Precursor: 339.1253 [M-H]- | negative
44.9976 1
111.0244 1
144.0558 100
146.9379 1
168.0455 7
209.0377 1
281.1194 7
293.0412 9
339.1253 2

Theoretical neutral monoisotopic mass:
340.1336
Molecular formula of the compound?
C18H17FN4O2
Which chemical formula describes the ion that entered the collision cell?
C18H16FN4O2-
Please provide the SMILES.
O=C(COc1ccc(F)cc1)NCCn1cc(-c2ccncc2)cn1
Proper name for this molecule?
2-(4-fluorophenoxy)-N-{2-[4-(pyridin-4-yl)-1H-pyrazol-1-yl]ethyl}acetamide
MS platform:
Orbitrap ID-X
CE:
NCE 20
